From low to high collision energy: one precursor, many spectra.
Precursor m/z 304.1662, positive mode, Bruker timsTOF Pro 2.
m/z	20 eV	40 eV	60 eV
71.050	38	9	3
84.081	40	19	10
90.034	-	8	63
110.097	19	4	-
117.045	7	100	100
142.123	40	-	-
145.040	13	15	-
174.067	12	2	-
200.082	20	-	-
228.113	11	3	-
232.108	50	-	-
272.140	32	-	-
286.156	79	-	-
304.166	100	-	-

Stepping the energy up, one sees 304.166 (C16H22N3O3+) lose its lead to 117.045 (C7H5N2+).
1. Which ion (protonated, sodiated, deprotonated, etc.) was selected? [M+H]+
2. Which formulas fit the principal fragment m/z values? 286.156 C16H20N3O2+; 272.140 C15H18N3O2+; 232.108 C12H14N3O2+; 228.113 C13H14N3O+; 200.082 C11H10N3O+; 174.067 C9H8N3O+; 145.040 C8H5N2O+; 142.123 C8H16NO+
3. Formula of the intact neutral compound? C16H21N3O3
4. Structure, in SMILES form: COCC1CN(C(=O)c2ccc(C#N)c(C)n2)CC(C)(C)O1
